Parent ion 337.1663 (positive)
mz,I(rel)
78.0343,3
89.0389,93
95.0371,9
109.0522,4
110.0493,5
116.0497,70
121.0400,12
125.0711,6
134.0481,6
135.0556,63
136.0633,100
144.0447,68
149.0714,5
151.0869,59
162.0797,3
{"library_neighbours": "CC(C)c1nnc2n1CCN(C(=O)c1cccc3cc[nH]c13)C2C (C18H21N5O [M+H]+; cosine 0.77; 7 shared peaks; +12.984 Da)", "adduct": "[M+H]+", "formula": "C19H20N4O2", "rdbe": "12", "groups": "amide, methoxy, benzene ring, pyridine, indole, piperazine", "smiles": "COc1cccnc1N1CCN(C(=O)c2cc3ccccc3[nH]2)CC1", "name": "2-[4-(3-methoxypyridin-2-yl)piperazine-1-carbonyl]-1H-indole", "instrument": "Bruker timsTOF Pro 2", "collision_energy": "60 eV", "ccs": "179.4"}
